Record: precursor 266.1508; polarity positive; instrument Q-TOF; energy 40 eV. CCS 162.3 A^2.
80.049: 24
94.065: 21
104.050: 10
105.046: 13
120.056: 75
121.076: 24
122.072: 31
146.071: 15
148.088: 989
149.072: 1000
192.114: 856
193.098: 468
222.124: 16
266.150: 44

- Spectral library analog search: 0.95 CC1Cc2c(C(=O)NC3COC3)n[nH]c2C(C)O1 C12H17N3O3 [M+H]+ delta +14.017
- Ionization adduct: [M+H]+
- If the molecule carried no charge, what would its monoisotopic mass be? 265.1426
- Which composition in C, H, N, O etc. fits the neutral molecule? C13H19N3O3
- Annotated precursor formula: C13H20N3O3+
- Best-matching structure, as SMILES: CC1Cc2c(C(=O)NC3COC3)nn(C)c2C(C)O1
